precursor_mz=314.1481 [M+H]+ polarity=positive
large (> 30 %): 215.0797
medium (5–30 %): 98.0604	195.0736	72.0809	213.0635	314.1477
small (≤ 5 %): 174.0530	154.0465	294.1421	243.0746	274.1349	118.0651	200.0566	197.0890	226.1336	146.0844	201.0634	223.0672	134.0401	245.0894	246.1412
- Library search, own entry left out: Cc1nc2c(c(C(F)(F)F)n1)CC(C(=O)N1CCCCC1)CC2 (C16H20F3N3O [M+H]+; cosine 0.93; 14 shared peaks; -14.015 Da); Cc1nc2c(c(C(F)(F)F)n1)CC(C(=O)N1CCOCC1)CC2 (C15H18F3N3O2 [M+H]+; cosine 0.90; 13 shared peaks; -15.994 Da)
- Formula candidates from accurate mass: C12H19F4N3O2 (-1.6 ppm), C15H18F3N3O (+2.0 ppm), C12H19N5O5 (+7.0 ppm); 34 CHNOPSFCl formulas within 10 ppm
- Which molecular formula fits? C15H18F3N3O
- formula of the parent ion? C15H19F3N3O+
- Assign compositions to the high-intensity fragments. 294.1421 C15H18F2N3O+, 215.0797 C10H10F3N2+, 213.0635 C10H8F3N2+, 174.0530 C8H7F3N+, 154.0465 C8H6F2N+, 98.0604 C5H8NO+, 72.0809 C4H10N+
- Molecular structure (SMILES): Cc1nc2c(c(C(F)(F)F)n1)CC(C(=O)N1CCCC1)CC2
- Compound: 2-methyl-6-(pyrrolidine-1-carbonyl)-4-(trifluoromethyl)-5,6,7,8-tetrahydroquinazoline
- Instrument: Bruker timsTOF Pro 2
- Which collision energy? 40 eV
- Collision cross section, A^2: 168.5
